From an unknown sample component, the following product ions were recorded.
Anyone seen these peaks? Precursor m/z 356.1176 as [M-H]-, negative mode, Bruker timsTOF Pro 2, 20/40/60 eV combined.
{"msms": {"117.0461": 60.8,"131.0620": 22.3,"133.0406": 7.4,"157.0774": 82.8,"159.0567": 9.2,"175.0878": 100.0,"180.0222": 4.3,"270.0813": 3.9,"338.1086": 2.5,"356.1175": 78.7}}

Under [M-H]-, neutral M equals 356.1176 + 1.0073 = 357.1249 Da.
Mass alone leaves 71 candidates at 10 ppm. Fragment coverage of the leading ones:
C14H17F2N5O4 0.0 ppm, 100%
C19H20ClN3O2 +1.3 ppm, 100%
C18H20N3O3P +1.8 ppm, 100%
The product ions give C19H20ClN3O2 and C14H17F2N5O4 the same support; formula: C19H20ClN3O2 (+1.3 ppm, RDBE 11).
Explaining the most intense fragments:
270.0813 C15H13ClN3-, loss of C4H6O2
180.0222 C9H7ClNO-, loss of C10H12N2O
175.0878 C10H11N2O-, loss of C9H8ClNO
159.0567 C9H7N2O-, loss of C10H12ClNO
157.0774 C10H9N2-, loss of C9H10ClNO2
133.0406 C7H5N2O-, loss of C12H14ClNO
131.0620 C8H7N2-, loss of C11H12ClNO2
117.0461 C7H5N2-, loss of C12H14ClNO2
Annotation: Cc1cc(Cl)ccc1NCC(=O)N1c2ccccc2NC(=O)C1(C)C, C19H20ClN3O2
